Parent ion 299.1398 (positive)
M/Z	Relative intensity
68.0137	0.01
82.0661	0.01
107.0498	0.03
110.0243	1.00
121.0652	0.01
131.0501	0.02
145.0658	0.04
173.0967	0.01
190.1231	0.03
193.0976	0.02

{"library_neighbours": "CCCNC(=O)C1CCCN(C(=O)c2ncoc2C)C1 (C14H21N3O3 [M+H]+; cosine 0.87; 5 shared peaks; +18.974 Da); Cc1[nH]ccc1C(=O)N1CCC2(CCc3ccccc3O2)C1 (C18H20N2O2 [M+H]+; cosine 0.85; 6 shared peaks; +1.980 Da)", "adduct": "[M+H]+", "candidate_formulas": "C17H18N2O3 (+2.6 ppm), C14H22ClF3O (+4.7 ppm), C11H19N6O2P (+6.1 ppm), C12H16F2N6O (-9.5 ppm); 33 CHNOPSFCl formulas within 10 ppm", "formula": "C17H18N2O3", "fragments": "190.1231 C12H16NO+; 145.0658 C10H9O+; 110.0243 C5H4NO2+; 107.0498 C7H7O+", "smiles": "Cc1ocnc1C(=O)N1CCC2(CCc3ccccc3O2)C1", "instrument": "Bruker timsTOF Pro 2", "collision_energy": "40 eV", "ccs": "166.4"}
